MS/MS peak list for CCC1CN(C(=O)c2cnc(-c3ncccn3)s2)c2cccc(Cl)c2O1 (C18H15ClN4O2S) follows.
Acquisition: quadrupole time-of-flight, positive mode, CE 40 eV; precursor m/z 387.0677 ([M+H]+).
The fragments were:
+++ >30%: 162.0131; 163.0207; 190.0080; 331.0063 [C14H8ClN4O2S+]; 387.0692 [C18H16ClN4O2S+] | ++ 5-30%: 106.0405; 136.0096; 154.0060 [C7H5ClNO+]; 219.0346; 296.0370 [C14H8N4O2S+]; 303.0114 [C13H8ClN4OS+]; 333.0174
CCS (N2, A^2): 189.0
